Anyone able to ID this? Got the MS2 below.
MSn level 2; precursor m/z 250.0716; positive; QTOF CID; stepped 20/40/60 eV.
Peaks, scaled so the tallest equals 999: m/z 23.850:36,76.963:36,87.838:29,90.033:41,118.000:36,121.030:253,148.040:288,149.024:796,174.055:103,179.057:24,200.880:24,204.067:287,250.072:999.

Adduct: [M+H-CH3OH]+
Precursor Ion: C12H12NO5+
Formula: C13H15NO6
Rdbe: 7
Groups: carboxylic acid; amide; methoxy; benzene ring
Smiles: O=C(NC(CCOC)C(=O)O)c1ccc2c(c1)OCO2
Name: 2-[(1,3-dioxaindan-5-yl)formamido]-4-methoxybutanoic acid
